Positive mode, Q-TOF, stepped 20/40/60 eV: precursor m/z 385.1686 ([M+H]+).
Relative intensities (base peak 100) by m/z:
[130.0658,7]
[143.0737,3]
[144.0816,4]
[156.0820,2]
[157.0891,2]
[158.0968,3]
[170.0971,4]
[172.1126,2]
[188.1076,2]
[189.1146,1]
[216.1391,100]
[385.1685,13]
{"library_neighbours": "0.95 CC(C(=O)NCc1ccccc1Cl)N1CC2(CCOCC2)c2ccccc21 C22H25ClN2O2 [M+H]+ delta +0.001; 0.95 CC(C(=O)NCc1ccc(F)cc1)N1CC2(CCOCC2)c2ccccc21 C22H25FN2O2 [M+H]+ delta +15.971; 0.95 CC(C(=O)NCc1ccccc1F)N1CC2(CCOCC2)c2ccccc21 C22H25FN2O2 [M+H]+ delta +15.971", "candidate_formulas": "C10H22F2N10O2S (-0.7 ppm), C17H22F2N4O4 (+1.1 ppm), C22H25ClN2O2 (+2.3 ppm), C12H25FN6O5S (+5.7 ppm), C19H29ClN2O2S (-6.5 ppm); 94 CHNOPSFCl formulas within 10 ppm", "formula": "C22H25ClN2O2", "smiles": "C1COCCC12CN(C(C)C(=O)NCc1ccc(Cl)cc1)c1ccccc12"}
